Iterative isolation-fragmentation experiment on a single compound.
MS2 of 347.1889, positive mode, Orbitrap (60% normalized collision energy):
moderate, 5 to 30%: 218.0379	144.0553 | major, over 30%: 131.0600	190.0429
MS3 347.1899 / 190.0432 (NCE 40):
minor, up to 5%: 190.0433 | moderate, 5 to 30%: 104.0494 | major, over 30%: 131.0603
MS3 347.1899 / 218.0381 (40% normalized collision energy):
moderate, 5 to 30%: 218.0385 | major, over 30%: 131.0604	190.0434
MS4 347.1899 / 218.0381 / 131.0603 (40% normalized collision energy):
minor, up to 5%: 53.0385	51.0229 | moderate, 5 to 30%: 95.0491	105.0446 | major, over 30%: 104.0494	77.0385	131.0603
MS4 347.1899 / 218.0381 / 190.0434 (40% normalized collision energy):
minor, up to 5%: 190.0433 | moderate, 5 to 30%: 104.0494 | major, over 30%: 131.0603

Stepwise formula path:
C18H27N4OS+, minus C9H19NO gives C9H8N3S+
C18H27N4OS+, minus C8H19N gives C10H8N3OS+, minus C2HNOS gives C8H7N2+
C18H27N4OS+, minus C8H19N gives C10H8N3OS+, minus CO gives C9H8N3S+
1. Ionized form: [M+H]+
2. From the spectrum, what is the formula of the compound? C18H26N4OS
3. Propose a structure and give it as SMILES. c1cccc2c(NCCCC)nc(SCC(=O)NC(C)CC)nc12
